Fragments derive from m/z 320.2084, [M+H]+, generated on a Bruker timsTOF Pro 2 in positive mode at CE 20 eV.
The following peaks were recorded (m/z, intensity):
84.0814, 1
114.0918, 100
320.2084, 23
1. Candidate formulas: C16H25N5O2 (+0.9 ppm), C13H26FN5O3 (-2.6 ppm), C14H30N3O3P (-4.2 ppm), C13H29N5O2S (-9.6 ppm); 11 CHNOPSFCl formulas within 10 ppm
2. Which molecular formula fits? C16H25N5O2
3. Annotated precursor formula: C16H26N5O2+
4. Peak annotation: 114.0918 C6H12NO+
5. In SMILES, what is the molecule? CCN1CCOCC1C(=O)N1CCN(c2nccnc2C)CC1
